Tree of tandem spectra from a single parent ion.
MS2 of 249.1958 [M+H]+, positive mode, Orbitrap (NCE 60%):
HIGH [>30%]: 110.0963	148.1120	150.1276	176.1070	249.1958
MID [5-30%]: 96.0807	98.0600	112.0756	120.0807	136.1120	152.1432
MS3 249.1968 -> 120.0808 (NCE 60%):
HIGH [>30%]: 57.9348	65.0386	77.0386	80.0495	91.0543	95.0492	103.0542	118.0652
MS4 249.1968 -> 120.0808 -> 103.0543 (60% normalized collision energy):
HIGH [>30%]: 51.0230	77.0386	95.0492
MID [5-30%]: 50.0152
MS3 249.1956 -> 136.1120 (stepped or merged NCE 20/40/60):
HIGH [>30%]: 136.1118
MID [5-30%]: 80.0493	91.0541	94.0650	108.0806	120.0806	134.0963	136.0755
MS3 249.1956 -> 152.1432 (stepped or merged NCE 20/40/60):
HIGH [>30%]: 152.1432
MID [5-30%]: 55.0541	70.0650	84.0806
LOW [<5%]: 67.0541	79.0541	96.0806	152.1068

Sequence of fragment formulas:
C15H25N2O+ -(C7H15NO)-> C8H10N+ -(H3N)-> C8H7+
C15H25N2O+ -(C6H11NO)-> C9H14N+
C15H25N2O+ -(C5H7NO)-> C10H18N+
formula	C15H24N2O
class	Lupin alkaloids / Matrine alkaloids
smiles	O=C1CCCC2C3CCCN4CCCC(CN12)C34
main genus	Sophora
